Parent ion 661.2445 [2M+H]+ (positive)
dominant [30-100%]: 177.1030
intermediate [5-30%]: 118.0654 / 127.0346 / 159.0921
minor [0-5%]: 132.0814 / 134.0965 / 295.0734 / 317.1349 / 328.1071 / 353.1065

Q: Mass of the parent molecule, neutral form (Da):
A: 330.1180
Q: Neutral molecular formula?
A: C18H16F2N2O2
Q: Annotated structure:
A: CC1CN(C(=O)Cc2c(F)cccc2F)c2ccccc2C(=O)N1
Q: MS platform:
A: Bruker timsTOF Pro 2
Q: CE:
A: 60 eV
Q: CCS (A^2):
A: 236.4
